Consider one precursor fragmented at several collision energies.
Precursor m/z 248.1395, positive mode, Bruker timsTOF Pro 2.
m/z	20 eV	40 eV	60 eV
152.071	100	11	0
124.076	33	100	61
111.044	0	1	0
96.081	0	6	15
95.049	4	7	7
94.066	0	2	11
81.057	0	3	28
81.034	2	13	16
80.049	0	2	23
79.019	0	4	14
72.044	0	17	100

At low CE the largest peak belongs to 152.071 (C8H10NO2+); by high CE, 72.044 (C3H6NO+) is largest.
- Precursor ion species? [M+H]+
- Which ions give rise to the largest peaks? 152.071 C8H10NO2+, 124.076 C7H10NO+, 96.081 C6H10N+, 94.066 C6H8N+, 81.057 C5H7N+, 81.034 C5H5O+, 80.049 C5H6N+, 79.019 C5H3O+
- Deduce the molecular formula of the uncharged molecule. C13H17N3O2
- Compound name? 5-[(3,5-dimethyl-1H-pyrazol-1-yl)methyl]-N,N-dimethylfuran-2-carboxamide
- Please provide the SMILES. Cc1cc(C)n(Cc2ccc(C(=O)N(C)C)o2)n1
